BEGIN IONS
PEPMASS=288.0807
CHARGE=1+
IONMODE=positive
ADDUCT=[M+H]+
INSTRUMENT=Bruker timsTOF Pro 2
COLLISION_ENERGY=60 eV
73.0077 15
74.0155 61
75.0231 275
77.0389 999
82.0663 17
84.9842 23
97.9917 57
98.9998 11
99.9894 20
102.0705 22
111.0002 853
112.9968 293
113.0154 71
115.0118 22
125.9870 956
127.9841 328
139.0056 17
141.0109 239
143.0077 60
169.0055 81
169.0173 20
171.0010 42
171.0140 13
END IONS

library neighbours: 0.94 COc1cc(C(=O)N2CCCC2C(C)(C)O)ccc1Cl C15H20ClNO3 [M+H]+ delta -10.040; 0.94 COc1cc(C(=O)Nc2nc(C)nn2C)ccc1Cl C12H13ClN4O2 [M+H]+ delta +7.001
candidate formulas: C9H16F2NO5P (0.0 ppm), C13H15ClFNO3 (+3.4 ppm), C12H15FNO4P (+4.0 ppm), C11H11F2N3O4 (+5.8 ppm), C8H18ClN3O4S (+9.6 ppm); 40 CHNOPSFCl formulas within 10 ppm
formula: C13H15ClFNO3
fragments: 169.0055 C8H6ClO2+; 125.9870 C6H3ClO+; 111.0002 C6H4Cl+; 77.0389 C6H5+; 75.0231 C6H3+
groups: amide; alcohol; methoxy; benzene ring; pyrrolidine; aryl chloride
smiles: COc1cc(C(=O)N2CC(F)CC2CO)ccc1Cl
name: [(2S,4S)-1-(4-chloro-3-methoxybenzoyl)-4-fluoropyrrolidin-2-yl]methanol
